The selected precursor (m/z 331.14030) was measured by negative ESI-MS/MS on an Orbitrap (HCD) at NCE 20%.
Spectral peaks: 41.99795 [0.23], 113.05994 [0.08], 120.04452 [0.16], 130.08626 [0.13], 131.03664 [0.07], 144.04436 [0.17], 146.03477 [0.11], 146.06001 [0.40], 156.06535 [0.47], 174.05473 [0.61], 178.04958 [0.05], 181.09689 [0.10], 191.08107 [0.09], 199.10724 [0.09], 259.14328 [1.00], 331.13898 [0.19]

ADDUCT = [M-H]-
FORMULA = C16H20N4O4
SMILES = CCC(C)C(NC(=O)C(C)n1nnc2ccccc2c1=O)C(=O)O
NAME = EiM07-17605
